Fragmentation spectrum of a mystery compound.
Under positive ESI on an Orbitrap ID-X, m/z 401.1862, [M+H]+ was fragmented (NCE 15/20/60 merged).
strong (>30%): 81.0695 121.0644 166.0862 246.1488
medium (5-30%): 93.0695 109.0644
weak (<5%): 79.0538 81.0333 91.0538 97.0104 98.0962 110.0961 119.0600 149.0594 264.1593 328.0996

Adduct [M+H]+ -> M = 401.1862 - 1.0073 = 400.1789 Da
Against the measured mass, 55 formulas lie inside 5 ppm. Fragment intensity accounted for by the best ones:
C25H24N2O3 +0.6 ppm, 99%
C18H24N8OS -1.1 ppm, 99%
C15H22F2N8O3 +1.6 ppm, 99%
C17H28N4O5S +2.2 ppm, 99%
C22H25FN2O4 -2.3 ppm, 99%
Coverage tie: C22H25FN2O4 and C25H24N2O3. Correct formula C22H25FN2O4, mass error -2.3 ppm, RDBE 11.
Major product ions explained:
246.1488 C15H20NO2+, loss of C7H6FNO2
166.0862 C9H12NO2+, loss of C13H14FNO2
121.0644 C8H9O+, loss of C14H17FN2O3
109.0644 C7H9O+, loss of C15H17FN2O3
81.0695 C6H9+, loss of C16H17FN2O4
So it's Cc1cccc(OCC(=O)NC2CCCC(OC(=O)Nc3ccc(F)cc3)C2)c1, which fits C22H25FN2O4.
